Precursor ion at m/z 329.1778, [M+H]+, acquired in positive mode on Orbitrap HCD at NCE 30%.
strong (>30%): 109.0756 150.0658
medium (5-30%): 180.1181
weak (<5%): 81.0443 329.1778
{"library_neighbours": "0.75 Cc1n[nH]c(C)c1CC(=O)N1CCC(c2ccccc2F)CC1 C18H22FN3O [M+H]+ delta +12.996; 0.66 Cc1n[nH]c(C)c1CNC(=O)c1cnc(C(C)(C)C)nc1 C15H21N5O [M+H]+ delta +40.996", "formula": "C18H21FN4O", "groups": "urea, benzene ring, pyrrolidine, pyrimidine, aryl fluoride", "smiles": "CCc1ncc(NC(=O)N2CCC(Cc3ccc(F)cc3)C2)cn1"}
